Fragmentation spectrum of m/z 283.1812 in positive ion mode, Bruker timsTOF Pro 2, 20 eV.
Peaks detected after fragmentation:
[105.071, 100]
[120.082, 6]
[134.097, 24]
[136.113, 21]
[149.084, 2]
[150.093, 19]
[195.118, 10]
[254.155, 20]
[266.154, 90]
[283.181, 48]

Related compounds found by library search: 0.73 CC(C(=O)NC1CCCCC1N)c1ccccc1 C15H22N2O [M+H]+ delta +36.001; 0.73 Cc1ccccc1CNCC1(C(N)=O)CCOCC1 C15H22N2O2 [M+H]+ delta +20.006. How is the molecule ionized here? [M+H]+. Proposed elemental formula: C18H22N2O. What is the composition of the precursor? C18H23N2O+. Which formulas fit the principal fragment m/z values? 266.154 C18H20NO+; 134.097 C9H12N+; 105.071 C8H9+. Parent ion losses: H3N (ammonia) to 266.154. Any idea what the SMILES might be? Cc1ccccc1CN(C)C(=O)C(CN)c1ccccc1.
